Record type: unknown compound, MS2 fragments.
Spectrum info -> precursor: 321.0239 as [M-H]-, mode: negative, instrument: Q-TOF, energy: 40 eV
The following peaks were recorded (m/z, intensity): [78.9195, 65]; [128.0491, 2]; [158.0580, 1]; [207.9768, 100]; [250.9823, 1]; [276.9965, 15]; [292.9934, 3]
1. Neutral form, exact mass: 322.0317
2. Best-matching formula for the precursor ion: C14H14BrN2O2-
3. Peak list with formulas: 276.9965 C12H10BrN2O-, 207.9768 C9H7BrN-, 78.9195 Br-
4. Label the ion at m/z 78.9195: Br-
5. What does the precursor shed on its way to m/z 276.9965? C2H4O
6. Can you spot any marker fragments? 78.9195 = bromide
7. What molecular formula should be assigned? C14H15BrN2O2
8. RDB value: 8
9. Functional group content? amide; alcohol; benzene ring; indole; aryl bromide
10. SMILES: Cc1ccc(Br)c2[nH]c(C(=O)NC3CCC3O)cc12
